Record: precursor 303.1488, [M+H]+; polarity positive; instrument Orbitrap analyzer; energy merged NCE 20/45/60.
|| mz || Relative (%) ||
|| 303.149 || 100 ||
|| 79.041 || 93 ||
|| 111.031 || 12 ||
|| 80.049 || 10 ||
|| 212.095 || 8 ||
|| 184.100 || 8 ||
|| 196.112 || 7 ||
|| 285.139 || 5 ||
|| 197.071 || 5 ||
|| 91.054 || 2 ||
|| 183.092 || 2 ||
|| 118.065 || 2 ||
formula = C20H18N2O
smiles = Cc1ccc(N(Cc2ccccc2)C(=O)c2ccncc2)cc1
